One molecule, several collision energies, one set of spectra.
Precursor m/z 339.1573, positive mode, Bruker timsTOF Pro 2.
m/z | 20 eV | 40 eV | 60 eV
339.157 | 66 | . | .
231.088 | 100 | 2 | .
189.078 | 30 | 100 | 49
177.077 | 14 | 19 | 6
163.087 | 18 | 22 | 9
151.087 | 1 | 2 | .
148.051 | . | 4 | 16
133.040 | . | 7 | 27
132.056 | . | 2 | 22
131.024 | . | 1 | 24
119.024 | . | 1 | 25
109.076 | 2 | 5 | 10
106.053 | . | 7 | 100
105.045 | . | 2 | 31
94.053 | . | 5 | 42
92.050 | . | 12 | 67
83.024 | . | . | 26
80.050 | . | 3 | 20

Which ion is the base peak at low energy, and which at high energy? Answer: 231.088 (C11H11N4O2+) and 106.053 (C6H6N2+), respectively.
Q: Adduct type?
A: [M+H]+
Q: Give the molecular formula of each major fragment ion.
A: 231.088 C11H11N4O2+, 189.078 C9H9N4O+, 177.077 C8H9N4O+, 163.087 C9H11N2O+, 148.051 C7H6N3O+, 133.040 C7H5N2O+, 132.056 C7H6N3+, 131.024 C7H3N2O+
Q: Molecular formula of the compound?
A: C17H18N6O2
Q: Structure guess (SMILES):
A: Cc1noc(-c2cccnc2NCCC(=O)NCc2ccncc2)n1
